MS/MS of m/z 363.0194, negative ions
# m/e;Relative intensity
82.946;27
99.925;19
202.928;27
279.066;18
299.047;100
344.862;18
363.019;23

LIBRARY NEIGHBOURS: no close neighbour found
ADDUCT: [M-H]-
FORMULA: C12H20Cl4N2O2
PRECURSOR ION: C12H19Cl4N2O2-
FRAGMENTS: 299.047 C11H18Cl3N2O-; 279.066 C11H17Cl2N2O2-; 82.946 CHCl2-
GROUPS: amide, long alkyl chain
SMILES: O=C(NCCCCCCCCNC(=O)C(Cl)Cl)C(Cl)Cl
INSTRUMENT: Orbitrap ID-X
COLLISION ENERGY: NCE 15/20/60 merged
